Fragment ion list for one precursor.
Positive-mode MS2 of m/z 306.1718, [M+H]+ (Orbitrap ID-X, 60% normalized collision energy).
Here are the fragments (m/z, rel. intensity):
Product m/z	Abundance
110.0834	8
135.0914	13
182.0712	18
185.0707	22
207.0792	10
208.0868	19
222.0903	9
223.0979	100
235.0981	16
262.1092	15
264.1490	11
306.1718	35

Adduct [M+H]+ -> M = 306.1718 - 1.0073 = 305.1645 Da
Mass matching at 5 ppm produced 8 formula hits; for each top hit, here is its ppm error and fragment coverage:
C18H19N5 +1.6 ppm, 91%
C10H20F5N5 +2.1 ppm, 77%
C10H23N7O2S +3.7 ppm, 91%
Rather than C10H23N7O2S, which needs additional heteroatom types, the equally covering C18H19N5 is selected (+1.6 ppm, RDBE 12).
Breaking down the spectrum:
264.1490 C17H18N3+, loss of CH2N2
262.1092 C15H12N5+, loss of C3H8
235.0981 C14H11N4+, loss of C4H9N
208.0868 C13H10N3+, loss of C5H10N2
207.0792 C13H9N3+, loss of C5H11N2
Assign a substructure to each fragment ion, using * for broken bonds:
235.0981 *C=Nc1cc(C)c(C#N)c2nc3ccccc3n12
208.0868 *c1cc(C)c(C#N)c2nc3ccccc3n12
207.0792 *c1cc(C)c(C#N)c2nc3ccccc3n12
The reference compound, CCN(C=Nc1cc(C)c(C#N)c2nc3ccccc3n12)CC, has the formula C18H19N5.
